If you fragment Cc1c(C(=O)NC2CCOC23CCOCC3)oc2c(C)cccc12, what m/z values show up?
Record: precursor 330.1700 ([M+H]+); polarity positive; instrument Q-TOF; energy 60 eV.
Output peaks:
77.038 (9) (C6H5+)
79.053 (8) (C6H7+)
91.054 (37) (C7H7+)
93.070 (12) (C7H9+)
109.039 (24)
115.054 (66) (C9H7+)
117.071 (61) (C9H9+)
145.065 (13) (C10H9O+)
156.026 (23)
173.060 (100) (C11H9O2+)
Collision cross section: 180.0
